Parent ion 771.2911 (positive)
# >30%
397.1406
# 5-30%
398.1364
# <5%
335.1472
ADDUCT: [2M+Na]+
NEUTRAL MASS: 374.1512
FORMULA: C16H26N2O6S
FRAGMENTS: 397.1406 C16H26N2NaO6S+
INSTRUMENT: Bruker timsTOF Pro 2
COLLISION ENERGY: 60 eV
CCS: 257.9
